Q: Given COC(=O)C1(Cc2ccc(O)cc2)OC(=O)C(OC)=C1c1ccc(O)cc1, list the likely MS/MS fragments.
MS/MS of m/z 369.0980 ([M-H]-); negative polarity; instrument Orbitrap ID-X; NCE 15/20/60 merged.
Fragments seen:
          m/z    norm. int.
      133.029            88
      205.014            52
      248.031            33
      263.055           100
      369.096             3
